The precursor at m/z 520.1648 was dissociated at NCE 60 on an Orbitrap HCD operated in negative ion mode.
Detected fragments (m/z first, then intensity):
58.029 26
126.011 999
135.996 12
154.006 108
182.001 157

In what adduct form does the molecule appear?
[M-H]-
Single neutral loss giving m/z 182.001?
C20H22N2O3
MolecularFormula:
C28H28ClN3O5
Degree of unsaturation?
16
Any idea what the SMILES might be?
O=C(COCC(=O)N1CCN(C(c2ccccc2)c2ccccc2)CC1)Nc1ccc(Cl)cc1C(=O)O
